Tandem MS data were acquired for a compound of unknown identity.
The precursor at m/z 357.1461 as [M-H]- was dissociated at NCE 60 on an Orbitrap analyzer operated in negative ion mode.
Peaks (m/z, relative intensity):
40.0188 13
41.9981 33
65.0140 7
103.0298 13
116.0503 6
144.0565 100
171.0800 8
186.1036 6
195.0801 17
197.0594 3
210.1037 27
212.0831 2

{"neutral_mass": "358.1542", "formula": "C20H18N6O", "rdbe": "15", "smiles": "Cc1ncn(-c2ccc(NC(=O)c3cc(-c4ccccn4)n[nH]3)cc2)c1C"}
